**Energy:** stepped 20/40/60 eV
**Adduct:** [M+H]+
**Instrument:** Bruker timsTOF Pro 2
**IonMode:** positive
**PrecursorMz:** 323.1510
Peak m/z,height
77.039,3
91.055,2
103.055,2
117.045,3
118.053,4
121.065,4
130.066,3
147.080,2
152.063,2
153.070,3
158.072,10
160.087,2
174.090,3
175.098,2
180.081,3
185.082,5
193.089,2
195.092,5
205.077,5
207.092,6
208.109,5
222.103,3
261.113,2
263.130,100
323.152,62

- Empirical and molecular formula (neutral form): C18H18N4O2
- Resolved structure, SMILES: COC(C(=O)Nc1ccc(-c2nc(C)n[nH]2)cc1)c1ccccc1
